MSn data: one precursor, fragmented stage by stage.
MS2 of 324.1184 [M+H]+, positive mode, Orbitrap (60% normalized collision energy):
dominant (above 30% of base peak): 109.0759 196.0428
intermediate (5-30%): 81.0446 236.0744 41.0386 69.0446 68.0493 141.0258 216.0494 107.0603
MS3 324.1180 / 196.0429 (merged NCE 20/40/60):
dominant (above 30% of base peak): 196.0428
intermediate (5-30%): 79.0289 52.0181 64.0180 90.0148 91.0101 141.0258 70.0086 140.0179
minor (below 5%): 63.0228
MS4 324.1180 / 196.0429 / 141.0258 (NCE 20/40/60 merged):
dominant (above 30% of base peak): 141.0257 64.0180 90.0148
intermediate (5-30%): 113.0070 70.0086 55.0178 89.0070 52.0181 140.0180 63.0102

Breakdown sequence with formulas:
C13H13F3N7+, minus C6H9FN2 gives C7H4F2N5+, minus CHN3 gives C6H3F2N2+
1. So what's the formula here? C13H12F3N7
2. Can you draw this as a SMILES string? FC(F)(F)c1nnc2ccc(N3CC(Cn4ccnc4)C3)nn12
